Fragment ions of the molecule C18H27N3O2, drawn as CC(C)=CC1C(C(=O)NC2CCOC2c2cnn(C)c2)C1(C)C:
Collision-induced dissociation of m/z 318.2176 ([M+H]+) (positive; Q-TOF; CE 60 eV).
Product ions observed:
**+++ (above 30% of base peak)** 79.0544,81.0699
**++ (5-30%)** 67.0545,77.0387,80.0495,91.0547,93.0704,95.0610,95.0862,105.0705,109.0653,109.0762
Ion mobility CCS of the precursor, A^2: 192.3
